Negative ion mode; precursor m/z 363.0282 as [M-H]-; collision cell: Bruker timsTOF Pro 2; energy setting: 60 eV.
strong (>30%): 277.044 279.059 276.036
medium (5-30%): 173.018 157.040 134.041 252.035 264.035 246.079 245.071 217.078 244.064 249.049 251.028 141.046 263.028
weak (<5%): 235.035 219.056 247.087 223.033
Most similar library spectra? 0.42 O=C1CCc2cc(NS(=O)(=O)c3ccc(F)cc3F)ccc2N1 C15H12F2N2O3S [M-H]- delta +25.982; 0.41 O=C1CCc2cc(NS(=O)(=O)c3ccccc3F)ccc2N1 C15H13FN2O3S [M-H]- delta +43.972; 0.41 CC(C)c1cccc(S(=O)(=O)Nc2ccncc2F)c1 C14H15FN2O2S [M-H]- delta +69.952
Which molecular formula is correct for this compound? C16H13FN2O3S2
Precursor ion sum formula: C16H12FN2O3S2-
Translate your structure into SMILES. O=c1[nH]c(Cc2ccccc2F)nc2sc3c(c12)CCS(=O)(=O)C3
